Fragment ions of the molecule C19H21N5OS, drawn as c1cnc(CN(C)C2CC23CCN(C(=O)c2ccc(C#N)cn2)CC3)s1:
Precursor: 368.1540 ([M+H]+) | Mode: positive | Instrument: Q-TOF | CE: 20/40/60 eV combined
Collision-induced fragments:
# Intense (above 30% of base peak)
368.155	103.030	240.114	283.156	98.006
# Moderate (5-30%)
136.113	93.070	91.055	131.025	238.098	110.097	160.051	77.039	108.081	141.049	94.067
